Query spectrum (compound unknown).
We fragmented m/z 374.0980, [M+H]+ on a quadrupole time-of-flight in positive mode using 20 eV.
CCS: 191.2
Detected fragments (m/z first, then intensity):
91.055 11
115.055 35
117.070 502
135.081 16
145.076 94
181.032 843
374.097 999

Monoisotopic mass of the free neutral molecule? 373.0896. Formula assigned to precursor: C18H17FN3O3S+. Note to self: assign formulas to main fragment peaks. 181.032 C9H9O2S+, 117.070 C9H9+. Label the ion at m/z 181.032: C9H9O2S+. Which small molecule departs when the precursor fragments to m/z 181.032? C9H8FN3O. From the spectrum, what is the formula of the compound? C18H16FN3O3S. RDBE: 12. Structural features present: sulfonamide, benzene ring, aryl fluoride. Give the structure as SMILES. Cc1ccc(F)cc1-c1nnc(NS(=O)(=O)c2ccc3c(c2)CCC3)o1.
